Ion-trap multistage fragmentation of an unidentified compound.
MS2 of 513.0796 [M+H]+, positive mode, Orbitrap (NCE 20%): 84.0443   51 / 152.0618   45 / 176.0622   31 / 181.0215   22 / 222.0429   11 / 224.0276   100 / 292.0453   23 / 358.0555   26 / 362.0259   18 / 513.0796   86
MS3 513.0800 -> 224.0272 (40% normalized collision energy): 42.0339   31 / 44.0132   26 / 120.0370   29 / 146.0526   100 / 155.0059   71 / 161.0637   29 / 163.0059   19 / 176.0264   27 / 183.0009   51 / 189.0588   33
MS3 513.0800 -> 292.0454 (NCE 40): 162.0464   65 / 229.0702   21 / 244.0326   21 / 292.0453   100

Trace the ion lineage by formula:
C24H17Cl2F2N6O+ -(C13H9ClFN5)-> C11H8ClFNO+
1. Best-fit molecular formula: C24H16Cl2F2N6O
2. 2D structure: CC1=C(C(=O)Nc2cc3cn[nH]c3cc2F)C(c2ccc(Cl)cc2F)N=C(c2ccnc(Cl)c2)N1
